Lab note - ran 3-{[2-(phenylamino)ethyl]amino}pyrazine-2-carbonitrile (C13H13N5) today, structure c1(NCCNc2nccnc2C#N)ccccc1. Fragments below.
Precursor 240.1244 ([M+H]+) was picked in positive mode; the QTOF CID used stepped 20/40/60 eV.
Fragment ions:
77.0389: 9;
79.0294: 6;
91.0547: 2;
93.0449: 11;
94.0403: 3;
94.0654: 3;
103.0537: 2;
118.0655: 5;
120.0560: 8;
120.0813: 14;
121.0533: 3;
130.0404: 3;
147.0670: 100;
240.1247: 18
